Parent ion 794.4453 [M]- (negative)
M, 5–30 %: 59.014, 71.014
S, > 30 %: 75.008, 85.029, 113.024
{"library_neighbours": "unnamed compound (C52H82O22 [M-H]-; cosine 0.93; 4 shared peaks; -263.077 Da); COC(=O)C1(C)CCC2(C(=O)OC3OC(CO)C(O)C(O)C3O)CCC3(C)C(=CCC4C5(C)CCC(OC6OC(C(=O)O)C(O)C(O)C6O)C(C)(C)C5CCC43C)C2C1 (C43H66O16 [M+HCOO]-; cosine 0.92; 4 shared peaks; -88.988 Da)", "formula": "C42H66O14", "precursor_ion": "C42H66O14-", "fragments": "113.024 C5H5O3-; 85.029 C4H5O2-; 75.008 C2H3O3-; 71.014 C3H3O2-; 59.014 C2H3O2-", "diagnostic_ions": "113.024 = hexuronic-acid or hexose ring fragment; 59.014 = acetate or sugar cross-ring ion", "class": "Terpene glycosides", "np_class": "Terpenoids / Triterpenoids", "smiles": "CC1(C)CCC2(C(=O)OC3OC(CO)C(O)C(O)C3O)CCC3(C)C(=CCC4C5(C)CCC(OC6OC(C(=O)O)C(O)C(O)C6O)C(C)(C)C5CCC43C)C2C1", "name": "Wedelin", "instrument": "Orbitrap ID-X", "collision_energy": "45% (normalized)"}
